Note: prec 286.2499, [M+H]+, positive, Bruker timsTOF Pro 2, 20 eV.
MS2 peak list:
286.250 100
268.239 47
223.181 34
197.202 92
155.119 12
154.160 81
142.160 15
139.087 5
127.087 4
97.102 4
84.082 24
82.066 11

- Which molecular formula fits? C15H31N3O2
- Structure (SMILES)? CCNC(=O)N1CCC(NCC(C)(O)C(C)CC)CC1
